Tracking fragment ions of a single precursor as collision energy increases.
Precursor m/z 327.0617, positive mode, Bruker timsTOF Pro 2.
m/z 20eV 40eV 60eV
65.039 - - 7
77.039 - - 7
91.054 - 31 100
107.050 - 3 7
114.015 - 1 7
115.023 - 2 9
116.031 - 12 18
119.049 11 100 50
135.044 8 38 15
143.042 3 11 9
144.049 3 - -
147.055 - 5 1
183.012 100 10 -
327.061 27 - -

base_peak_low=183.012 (C8H7O3S+); base_peak_high=91.054 (C7H7+)
Ionization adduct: [M+H]+. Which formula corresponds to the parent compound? C14H12F2N2O3S. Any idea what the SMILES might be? Fc1cnc(N(C)S(=O)(=O)c2ccc3c(c2)CCO3)c(F)c1.
